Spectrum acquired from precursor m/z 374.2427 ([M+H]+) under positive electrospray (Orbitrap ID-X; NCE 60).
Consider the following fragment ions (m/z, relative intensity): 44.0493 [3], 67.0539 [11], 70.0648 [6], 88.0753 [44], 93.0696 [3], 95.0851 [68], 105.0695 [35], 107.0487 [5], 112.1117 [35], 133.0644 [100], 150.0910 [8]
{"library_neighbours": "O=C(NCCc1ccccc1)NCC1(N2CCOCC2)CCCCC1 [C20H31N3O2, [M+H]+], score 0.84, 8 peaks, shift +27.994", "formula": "C21H31N3O3", "smiles": "O=C(NCC1(N2CCOCC2)CCCCC1)NC1COc2ccccc2C1"}
